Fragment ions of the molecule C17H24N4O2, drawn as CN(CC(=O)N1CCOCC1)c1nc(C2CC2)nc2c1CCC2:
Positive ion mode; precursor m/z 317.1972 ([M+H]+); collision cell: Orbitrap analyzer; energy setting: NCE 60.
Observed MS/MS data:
135.0913 69
159.0914 162 C10H11N2+
160.0994 112 C10H12N2+
161.1073 61 C10H13N2+
179.1178 196
188.1181 733 C11H14N3+
202.1338 999 C12H16N3+
203.1417 840 C12H17N3+
230.1290 156 C13H16N3O+
233.1202 122
317.1975 289 C17H25N4O2+
